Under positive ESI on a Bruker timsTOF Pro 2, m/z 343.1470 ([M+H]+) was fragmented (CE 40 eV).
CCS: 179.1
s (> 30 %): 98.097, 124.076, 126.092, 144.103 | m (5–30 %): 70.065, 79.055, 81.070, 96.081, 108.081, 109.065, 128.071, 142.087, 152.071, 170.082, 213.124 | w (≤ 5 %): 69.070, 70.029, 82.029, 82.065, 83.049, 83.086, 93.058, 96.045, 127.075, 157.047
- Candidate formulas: C17H24FO4P (+0.3 ppm), C16H20F2N2O4 (+1.8 ppm), C19H19FN2O3 (+5.1 ppm); 64 CHNOPSFCl formulas within 10 ppm
- Give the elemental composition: C16H20F2N2O4
- What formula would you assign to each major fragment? 213.124 C10H17N2O3+, 144.103 C7H14NO2+, 142.087 C7H12NO2+, 126.092 C7H12NO+, 124.076 C7H10NO+, 108.081 C7H10N+, 98.097 C6H12N+, 81.070 C6H9+
- From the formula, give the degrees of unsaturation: 7
- Canonical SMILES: c1cc(F)cc(F)c1OCCNC(=O)N1CCC(C(=O)O)C(C)C1
